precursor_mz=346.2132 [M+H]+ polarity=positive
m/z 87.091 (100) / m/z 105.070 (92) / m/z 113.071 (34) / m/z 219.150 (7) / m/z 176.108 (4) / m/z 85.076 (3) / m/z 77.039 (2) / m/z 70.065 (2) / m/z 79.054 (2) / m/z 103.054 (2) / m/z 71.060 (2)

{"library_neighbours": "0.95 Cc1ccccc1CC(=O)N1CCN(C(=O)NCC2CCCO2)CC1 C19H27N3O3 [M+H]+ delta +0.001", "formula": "C19H27N3O3", "diagnostic_ions": "77.039 = phenyl", "rdbe": "8", "smiles": "Cc1ccc(CC(=O)N2CCN(C(=O)NCC3CCCO3)CC2)cc1", "name": "4-[2-(4-methylphenyl)acetyl]-N-[(oxolan-2-yl)methyl]piperazine-1-carboxamide", "instrument": "Bruker timsTOF Pro 2", "collision_energy": "40 eV", "ccs": "183.3"}
